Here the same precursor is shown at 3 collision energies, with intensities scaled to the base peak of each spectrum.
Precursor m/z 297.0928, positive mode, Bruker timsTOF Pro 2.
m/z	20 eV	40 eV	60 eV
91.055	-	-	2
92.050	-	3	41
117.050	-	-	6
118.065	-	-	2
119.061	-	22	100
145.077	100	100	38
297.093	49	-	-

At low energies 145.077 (C9H9N2+) dominates the spectrum; 119.061 (C7H7N2+) does so at high energies.
Adduct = [M+H]+
Fragments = 145.077 C9H9N2+, 119.061 C7H7N2+
Formula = C14H12N6S
Smiles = Cc1ccc2nc(CSc3ncc(C#N)c(N)n3)cn2c1
